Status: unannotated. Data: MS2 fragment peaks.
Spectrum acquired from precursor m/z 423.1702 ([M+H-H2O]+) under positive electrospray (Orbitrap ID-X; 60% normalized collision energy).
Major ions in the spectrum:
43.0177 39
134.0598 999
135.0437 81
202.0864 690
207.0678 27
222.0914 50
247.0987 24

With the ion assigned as [M+H-H2O]+, the free molecule has mass 423.1702 + 17.0033 = 440.1735.
Only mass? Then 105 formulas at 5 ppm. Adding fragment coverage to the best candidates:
C27H24N2O4 -0.3 ppm, 100%
C18H26FN6O4P -0.5 ppm, 100%
C17H22F2N8O4 +0.6 ppm, 100%
C22H25ClN6O2 +1.7 ppm, 100%
Rather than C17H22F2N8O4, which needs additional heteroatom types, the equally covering C27H24N2O4 is selected (-0.3 ppm, RDBE 17).
Top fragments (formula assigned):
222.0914 C15H12NO+, loss of C12H11NO2
202.0864 C12H12NO2+, loss of C15H11NO
135.0437 C8H7O2+, loss of C19H16N2O
134.0598 C8H8NO+, loss of C19H15NO2
Formula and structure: C27H24N2O4; COc1ccc(-c2nc(CN3C(=O)C(O)(c4ccc(C)cc4)c4ccccc43)c(C)o2)cc1
